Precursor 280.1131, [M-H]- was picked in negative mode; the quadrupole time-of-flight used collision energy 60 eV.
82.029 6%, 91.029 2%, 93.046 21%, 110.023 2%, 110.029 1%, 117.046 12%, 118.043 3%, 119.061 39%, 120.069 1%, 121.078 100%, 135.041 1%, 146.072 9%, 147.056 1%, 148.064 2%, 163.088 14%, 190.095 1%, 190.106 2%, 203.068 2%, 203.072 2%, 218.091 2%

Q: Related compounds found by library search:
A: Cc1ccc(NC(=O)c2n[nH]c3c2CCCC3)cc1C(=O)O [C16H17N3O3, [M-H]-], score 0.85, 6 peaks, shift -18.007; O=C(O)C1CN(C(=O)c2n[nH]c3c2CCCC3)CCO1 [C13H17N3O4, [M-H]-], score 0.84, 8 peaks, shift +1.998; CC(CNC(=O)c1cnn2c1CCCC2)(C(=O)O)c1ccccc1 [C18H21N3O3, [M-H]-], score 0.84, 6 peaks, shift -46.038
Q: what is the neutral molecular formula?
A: C13H19N3O2S
Q: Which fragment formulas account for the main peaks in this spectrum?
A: 163.088 C9H11N2O-, 146.072 C8H8N3-, 121.078 C7H9N2-, 119.061 C7H7N2-, 117.046 C7H5N2-, 93.046 C5H5N2-, 82.029 C4H4NO-
Q: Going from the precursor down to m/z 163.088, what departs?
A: C4H7NOS
Q: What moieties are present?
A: amide; alcohol; thioether; pyrazole
Q: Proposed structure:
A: O=C(NCC1(O)CCSC1)c1[nH]nc2c1CCCC2
